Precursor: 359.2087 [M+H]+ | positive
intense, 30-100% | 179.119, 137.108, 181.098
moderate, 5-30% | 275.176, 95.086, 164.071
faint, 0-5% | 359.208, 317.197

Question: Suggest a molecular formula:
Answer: C19H26N4O3
Question: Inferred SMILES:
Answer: Cc1nc(C2(NC(=O)c3noc4c3CCCCC4)CCCCCC2)no1
Question: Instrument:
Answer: Bruker timsTOF Pro 2
Question: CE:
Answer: 20 eV
Question: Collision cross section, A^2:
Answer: 189.3
